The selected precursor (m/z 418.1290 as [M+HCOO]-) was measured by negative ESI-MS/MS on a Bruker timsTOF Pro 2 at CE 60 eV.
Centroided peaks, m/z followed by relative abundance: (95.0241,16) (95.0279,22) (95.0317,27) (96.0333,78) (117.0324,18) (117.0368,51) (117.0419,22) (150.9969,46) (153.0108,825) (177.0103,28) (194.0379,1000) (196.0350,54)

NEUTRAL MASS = 373.1306
PRECURSOR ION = C19H21ClN5O4-
FRAGMENTS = 194.0379 C10H9ClNO-, 153.0108 C8H6ClO-, 150.9969 C8H4ClO-
FORMULA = C18H20ClN5O2
RDBE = 11
GROUPS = urea, benzene ring, furan, aryl chloride
SMILES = CC(NC(=O)NC(C)c1nnc2n1CCC2)c1cc2cc(Cl)ccc2o1
NAME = 1-[1-(5-chloro-1-benzofuran-2-yl)ethyl]-3-(1-{5H,6H,7H-pyrrolo[2,1-c][1,2,4]triazol-3-yl}ethyl)urea
